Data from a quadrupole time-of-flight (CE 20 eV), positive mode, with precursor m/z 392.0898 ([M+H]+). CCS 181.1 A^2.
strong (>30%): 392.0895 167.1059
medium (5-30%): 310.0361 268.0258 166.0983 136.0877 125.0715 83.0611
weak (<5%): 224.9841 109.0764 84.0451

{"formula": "C15H16F3N3O4S", "smiles": "Cn1cc(C2CN(S(=O)(=O)c3ccccc3OC(F)(F)F)CCO2)cn1"}
